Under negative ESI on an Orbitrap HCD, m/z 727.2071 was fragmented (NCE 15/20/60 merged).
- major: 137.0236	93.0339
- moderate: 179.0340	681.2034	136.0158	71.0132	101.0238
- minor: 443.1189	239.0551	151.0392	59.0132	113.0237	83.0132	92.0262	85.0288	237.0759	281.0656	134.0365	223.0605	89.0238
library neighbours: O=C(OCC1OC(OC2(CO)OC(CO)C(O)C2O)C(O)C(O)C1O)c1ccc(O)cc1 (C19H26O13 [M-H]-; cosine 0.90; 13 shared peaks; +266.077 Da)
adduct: [M+HCOO]-
neutral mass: 682.2109
formula: C31H38O17
class: Hydroxycinnamic acids and derivatives
smiles: COc1cc(C=CC(=O)OC2C(O)C(CO)OC2(CO)OC2OC(COC(=O)c3ccc(O)cc3)C(O)C(O)C2O)cc(OC)c1OC
name: Tenuifoliside A
